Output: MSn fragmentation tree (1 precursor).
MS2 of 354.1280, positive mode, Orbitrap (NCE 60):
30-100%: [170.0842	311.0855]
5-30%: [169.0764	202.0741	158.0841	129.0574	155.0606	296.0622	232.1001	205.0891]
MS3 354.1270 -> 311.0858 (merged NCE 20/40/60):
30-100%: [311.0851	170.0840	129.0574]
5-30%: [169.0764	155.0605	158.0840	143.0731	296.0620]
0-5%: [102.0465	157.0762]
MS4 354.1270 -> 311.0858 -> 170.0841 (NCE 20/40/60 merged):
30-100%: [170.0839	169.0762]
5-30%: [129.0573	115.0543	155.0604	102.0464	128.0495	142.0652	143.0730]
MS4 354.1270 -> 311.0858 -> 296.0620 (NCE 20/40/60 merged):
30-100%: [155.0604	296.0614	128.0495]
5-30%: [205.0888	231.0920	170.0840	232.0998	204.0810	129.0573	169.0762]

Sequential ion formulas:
C19H20N3O2S+ -(C2H5N)-> C17H15N2O2S+ -(C6H5O2S)-> C11H10N2+
C19H20N3O2S+ -(C2H5N)-> C17H15N2O2S+ -(CH3)-> C16H12N2O2S+
Adduct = [M+H]+
Formula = C19H19N3O2S
Class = Piperazines
Name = Intepirdine
Smiles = O=S(=O)(c1ccccc1)c1cnc2c(N3CCNCC3)cccc2c1
